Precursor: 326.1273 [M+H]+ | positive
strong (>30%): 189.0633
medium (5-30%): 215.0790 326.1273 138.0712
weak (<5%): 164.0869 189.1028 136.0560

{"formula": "C16H15F4N3", "fragments": "215.0790 C10H10F3N2+, 189.0633 C8H8F3N2+, 138.0712 C8H9FN+", "smiles": "Fc1ccccc1N1CCN(c2cc(C(F)(F)F)ccn2)CC1", "name": "1-(2-fluorophenyl)-4-[4-(trifluoromethyl)pyridin-2-yl]piperazine", "instrument": "Orbitrap ID-X", "collision_energy": "NCE 30%"}
